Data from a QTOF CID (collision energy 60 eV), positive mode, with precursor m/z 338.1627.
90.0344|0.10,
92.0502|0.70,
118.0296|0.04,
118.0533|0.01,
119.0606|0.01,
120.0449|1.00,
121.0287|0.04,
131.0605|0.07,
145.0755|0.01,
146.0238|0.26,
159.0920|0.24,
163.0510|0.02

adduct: [M+H]+
neutral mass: 337.1539
formula: C18H19N5O2
fragments: 159.0920 C10H11N2+, 146.0238 C8H4NO2+, 120.0449 C7H6NO+, 92.0502 C6H6N+, 90.0344 C6H4N+
rdbe: 12
smiles: NC(=O)Nc1ccc(C(=O)NCCCc2nc3ccccc3[nH]2)cc1
name: N-[3-(1H-1,3-benzodiazol-2-yl)propyl]-4-(carbamoylamino)benzamide
